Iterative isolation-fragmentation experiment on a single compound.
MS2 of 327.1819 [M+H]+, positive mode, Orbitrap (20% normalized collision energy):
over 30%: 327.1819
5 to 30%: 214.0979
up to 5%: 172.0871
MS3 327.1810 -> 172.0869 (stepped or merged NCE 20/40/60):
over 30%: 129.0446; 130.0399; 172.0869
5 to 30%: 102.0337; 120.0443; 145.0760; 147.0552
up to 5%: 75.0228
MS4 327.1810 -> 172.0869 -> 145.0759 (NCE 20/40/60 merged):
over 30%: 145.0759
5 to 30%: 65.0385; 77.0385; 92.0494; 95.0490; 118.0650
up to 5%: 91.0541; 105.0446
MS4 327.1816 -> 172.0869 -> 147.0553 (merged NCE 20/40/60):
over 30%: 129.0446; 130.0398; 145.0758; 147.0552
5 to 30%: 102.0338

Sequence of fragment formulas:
C18H23N4O2+ -(C8H13NO2)-> C10H10N3+ -(CHN)-> C9H9N2+
formula	C18H22N4O2
smiles	C1(C(=O)N2CCCCC2)CN(c2cnc3ccccc3n2)CCO1
